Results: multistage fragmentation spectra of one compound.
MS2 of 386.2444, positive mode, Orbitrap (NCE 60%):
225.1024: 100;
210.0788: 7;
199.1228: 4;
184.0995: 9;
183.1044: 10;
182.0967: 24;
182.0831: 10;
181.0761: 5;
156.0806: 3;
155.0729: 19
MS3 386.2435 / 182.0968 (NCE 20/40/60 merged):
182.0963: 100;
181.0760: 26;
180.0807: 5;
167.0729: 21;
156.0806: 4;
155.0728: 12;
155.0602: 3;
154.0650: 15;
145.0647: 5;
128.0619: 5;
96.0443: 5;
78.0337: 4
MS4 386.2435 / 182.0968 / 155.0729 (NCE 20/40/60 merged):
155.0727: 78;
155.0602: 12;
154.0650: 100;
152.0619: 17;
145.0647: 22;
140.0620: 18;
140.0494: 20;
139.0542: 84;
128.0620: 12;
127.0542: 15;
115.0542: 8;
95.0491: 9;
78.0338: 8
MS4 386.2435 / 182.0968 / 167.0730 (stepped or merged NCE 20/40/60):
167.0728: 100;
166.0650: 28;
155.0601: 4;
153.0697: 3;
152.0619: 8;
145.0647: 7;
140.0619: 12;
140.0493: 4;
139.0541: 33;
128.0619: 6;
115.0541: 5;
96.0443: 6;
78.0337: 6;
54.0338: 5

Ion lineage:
C22H32N3O3+, minus C9H20N2O3 gives C13H12N+, minus C2H3 gives C11H9N+
C22H32N3O3+, minus C9H20N2O3 gives C13H12N+, minus CH3 gives C12H9N+
Fragmented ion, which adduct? [M+H]+. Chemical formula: C22H31N3O3. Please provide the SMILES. OCC(CC(O)C(C)(C)C)NC(=O)NC(C)c1ccc(-c2ccncc2)cc1.
